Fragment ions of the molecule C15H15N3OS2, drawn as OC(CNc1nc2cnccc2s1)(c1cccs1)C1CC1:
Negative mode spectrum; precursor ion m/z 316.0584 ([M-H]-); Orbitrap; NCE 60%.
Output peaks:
{135.0015, 100} <C6H3N2S->,{149.0045, 81} <C6H3N3S->
{82.9955, 38} <C4H3S->,{150.0123, 9} <C6H4N3S->
{57.9751, 6},{232.0539, 5} <C11H10N3OS->
{108.0449, 4}
